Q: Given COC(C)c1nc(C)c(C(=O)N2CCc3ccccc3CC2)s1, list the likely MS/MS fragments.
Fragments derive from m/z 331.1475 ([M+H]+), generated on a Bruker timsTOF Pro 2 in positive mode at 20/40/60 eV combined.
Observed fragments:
Abundant [over 30%]: 126.038 / 299.121. Less abundant [5 to 30%]: 91.054 / 129.070 / 131.083 / 146.097 / 152.017 / 172.076.
CCS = 178.7
